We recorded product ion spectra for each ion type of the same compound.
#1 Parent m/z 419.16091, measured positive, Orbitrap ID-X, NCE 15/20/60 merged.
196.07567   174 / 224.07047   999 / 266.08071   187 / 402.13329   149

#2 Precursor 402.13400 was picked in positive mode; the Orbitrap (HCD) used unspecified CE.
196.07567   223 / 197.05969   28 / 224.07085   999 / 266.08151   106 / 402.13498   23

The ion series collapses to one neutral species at 401.1271 from 419.16091 as [M+NH4]+; 401.1267 from 402.13400 as [M+H]+.
{"formula": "C24H19NO5", "fragments": "from the [M+H]+ precursor, 266.08151 C16H12NO3+, 224.07085 C14H10NO2+, 196.07567 C13H10NO+", "class": "Benzenoids / Phenol esters", "name": "Oxyphenisatin acetate", "smiles": "CC(=O)Oc1ccc(C2(c3ccc(OC(C)=O)cc3)C(=O)Nc3ccccc32)cc1"}
